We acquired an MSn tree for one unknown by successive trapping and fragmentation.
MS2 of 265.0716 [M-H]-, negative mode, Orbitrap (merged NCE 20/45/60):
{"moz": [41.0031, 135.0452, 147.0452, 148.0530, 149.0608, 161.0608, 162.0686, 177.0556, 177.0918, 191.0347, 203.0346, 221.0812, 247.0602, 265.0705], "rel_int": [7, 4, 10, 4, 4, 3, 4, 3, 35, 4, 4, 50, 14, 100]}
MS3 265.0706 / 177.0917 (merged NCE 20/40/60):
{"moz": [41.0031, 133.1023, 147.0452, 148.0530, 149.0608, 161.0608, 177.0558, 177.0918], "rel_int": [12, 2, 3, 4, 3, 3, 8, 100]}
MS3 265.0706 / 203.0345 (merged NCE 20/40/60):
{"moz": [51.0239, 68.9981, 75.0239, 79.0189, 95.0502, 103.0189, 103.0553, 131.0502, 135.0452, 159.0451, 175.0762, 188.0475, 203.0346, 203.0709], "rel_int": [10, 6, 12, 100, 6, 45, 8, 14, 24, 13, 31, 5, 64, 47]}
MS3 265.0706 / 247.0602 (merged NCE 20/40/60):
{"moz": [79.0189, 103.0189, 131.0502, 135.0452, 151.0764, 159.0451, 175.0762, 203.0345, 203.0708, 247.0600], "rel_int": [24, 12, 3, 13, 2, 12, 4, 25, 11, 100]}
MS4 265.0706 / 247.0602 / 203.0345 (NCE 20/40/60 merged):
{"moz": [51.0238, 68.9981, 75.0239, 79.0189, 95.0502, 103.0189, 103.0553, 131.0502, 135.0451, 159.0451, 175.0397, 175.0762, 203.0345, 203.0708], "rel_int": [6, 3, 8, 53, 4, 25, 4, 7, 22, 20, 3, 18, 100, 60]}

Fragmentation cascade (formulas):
C13H13O6-, minus C2O4 gives C11H13O2-
C13H13O6-, minus C2H6O2 gives C11H7O4-
C13H13O6-, minus H2O gives C13H11O5-, minus C2H4O gives C11H7O4-
Formula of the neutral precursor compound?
C13H14O6
What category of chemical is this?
Benzene and substituted derivatives / Benzoic acids and derivatives
NP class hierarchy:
Shikimates and Phenylpropanoids / Coumarins / Isocoumarins
SMILES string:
Cc1c(O)c(C(=O)O)c(O)c2c1C(C)C(C)OC2=O
Compound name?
Dihydrocitrinone
Common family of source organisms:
Trichocomaceae
